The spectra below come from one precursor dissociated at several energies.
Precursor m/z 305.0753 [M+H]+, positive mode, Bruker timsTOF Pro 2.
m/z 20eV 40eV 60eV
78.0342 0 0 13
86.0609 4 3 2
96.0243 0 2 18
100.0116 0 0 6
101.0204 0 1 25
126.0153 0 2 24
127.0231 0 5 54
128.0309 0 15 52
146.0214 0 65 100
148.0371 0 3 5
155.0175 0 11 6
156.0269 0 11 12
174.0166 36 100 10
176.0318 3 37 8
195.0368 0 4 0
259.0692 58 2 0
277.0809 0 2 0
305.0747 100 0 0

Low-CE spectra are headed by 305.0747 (C12H12F3N2O4+); high-CE spectra are headed by 146.0214 (C6H3F3N+).
Question: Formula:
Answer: C12H11F3N2O4
Question: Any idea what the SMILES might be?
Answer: C(F)(F)(F)c1ccc(C(=O)N2CCOC(C(=O)O)C2)cn1
